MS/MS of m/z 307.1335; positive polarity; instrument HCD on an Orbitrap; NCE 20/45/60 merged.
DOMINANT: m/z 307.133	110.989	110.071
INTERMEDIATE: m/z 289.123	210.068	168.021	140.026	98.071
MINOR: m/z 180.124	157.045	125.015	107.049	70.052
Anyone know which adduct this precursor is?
[M+H]+
State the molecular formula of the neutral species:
C13H18N6OS
Enter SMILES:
CN(C)c1nc(CNC(=O)c2ccsc2)nc(N(C)C)n1
